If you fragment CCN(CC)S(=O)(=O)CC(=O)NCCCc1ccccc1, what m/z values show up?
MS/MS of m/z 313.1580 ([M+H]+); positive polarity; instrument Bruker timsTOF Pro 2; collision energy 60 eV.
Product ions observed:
**above 30% of base peak** 91.0549 105.0704
**5-30%** 117.0704 106.0668 115.0549 74.0970 77.0393 103.0549 79.0550
**below 5%** 86.0971 131.0857 72.0815
